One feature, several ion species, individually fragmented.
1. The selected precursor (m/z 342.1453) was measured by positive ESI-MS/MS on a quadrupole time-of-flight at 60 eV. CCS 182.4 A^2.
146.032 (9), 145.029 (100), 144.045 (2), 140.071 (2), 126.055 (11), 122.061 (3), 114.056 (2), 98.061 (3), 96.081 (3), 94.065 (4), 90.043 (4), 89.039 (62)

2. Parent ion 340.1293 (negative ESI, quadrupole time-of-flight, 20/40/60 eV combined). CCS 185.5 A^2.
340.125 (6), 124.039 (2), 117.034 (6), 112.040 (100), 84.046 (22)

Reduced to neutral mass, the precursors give 341.1380 from 342.1453 as [M+H]+, 341.1366 from 340.1293 as [M-H]-.
Q: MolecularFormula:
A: C18H19N3O4
Q: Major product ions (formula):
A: from the [M-H]- precursor, 117.034 C8H5O-; 112.040 C5H6NO2-; 84.046 C4H6NO-
Q: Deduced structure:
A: CNC(=O)C1CC(=O)N(C2CN(C(=O)c3cc4ccccc4o3)C2)C1
